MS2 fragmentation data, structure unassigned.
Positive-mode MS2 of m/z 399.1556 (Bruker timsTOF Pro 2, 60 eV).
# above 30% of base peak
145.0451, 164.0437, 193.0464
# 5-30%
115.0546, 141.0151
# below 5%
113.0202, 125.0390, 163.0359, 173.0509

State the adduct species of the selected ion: [M+H]+. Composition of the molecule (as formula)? C19H24F2N2O3S. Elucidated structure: CN(CC1CCCN(Cc2ccc(-c3cccc(F)c3F)o2)C1)S(C)(=O)=O.
